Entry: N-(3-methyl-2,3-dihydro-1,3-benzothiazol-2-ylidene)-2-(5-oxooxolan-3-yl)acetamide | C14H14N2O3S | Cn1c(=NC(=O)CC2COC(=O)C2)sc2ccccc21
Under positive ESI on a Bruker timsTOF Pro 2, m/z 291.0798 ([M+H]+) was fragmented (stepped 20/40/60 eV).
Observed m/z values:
- tall [over 30%]: 150.0250 [C7H6N2S+],165.0483 [C8H9N2S+],291.0802 [C14H15N2O3S+]
- medium [5 to 30%]: 123.0155,191.0276 [C9H7N2OS+]
- short [up to 5%]: 96.0031,148.0223 [C8H6NS+],217.0792 [C12H13N2S+]
